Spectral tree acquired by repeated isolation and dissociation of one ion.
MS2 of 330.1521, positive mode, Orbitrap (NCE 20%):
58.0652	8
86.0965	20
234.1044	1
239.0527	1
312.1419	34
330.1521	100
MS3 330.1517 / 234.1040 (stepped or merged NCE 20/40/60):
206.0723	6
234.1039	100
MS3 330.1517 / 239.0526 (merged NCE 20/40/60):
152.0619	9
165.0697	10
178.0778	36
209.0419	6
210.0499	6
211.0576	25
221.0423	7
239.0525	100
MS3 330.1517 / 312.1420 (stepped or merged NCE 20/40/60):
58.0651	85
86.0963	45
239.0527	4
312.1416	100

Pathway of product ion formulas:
C19H24NO2S+, minus C2H10NOS gives C17H14O+
C19H24NO2S+, minus C4H13NO gives C15H11OS+
C19H24NO2S+, minus H2O gives C19H22NOS+
Adduct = [M+H]+
Formula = C19H23NO2S
Smiles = C(COc1ccc2c(c1)Sc1ccccc1CC2O)CN(C)C
